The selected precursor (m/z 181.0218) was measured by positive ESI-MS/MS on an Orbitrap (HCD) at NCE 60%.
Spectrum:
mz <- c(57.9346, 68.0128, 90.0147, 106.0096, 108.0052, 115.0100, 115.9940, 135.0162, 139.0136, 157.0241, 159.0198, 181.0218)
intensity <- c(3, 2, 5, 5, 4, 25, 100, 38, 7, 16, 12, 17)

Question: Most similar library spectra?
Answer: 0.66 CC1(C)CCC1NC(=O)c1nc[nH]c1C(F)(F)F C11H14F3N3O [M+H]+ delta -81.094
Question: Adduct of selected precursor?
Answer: [M+H]+
Question: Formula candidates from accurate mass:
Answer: C5H3F3N2O2 (-0.8 ppm), C10H6ClF (+1.8 ppm), C6H7F2O2P (-3.6 ppm), C7H7ClF2O (-4.6 ppm)
Question: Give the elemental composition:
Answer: C5H3F3N2O2
Question: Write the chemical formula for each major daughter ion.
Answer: 135.0162 C4H2F3N2+, 115.0100 C4HF2N2+
Question: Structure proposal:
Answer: O=C(O)c1nc[nH]c1C(F)(F)F
